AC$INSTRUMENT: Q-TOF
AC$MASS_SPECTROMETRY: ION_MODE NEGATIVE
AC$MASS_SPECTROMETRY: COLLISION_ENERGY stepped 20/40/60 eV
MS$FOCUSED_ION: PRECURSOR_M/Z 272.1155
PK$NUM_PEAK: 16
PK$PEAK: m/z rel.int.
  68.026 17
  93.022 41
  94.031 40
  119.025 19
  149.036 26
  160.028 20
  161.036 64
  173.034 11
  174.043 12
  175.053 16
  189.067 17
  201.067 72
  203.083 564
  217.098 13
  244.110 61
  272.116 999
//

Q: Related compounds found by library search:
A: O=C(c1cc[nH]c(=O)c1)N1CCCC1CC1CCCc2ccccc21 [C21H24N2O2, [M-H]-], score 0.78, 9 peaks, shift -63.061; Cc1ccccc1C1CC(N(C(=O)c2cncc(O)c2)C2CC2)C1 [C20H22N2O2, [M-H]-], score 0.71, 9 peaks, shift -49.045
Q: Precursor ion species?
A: [M-H]-
Q: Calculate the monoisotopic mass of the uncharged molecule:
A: 273.1226
Q: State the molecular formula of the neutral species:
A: C13H15N5O2
Q: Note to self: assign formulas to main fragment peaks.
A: 203.083 C11H11N2O2-, 161.036 C8H5N2O2-, 94.031 C5H4NO-
Q: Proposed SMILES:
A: c1ncc(O)cc1C(=O)N1CCCC1Cn1ccnn1
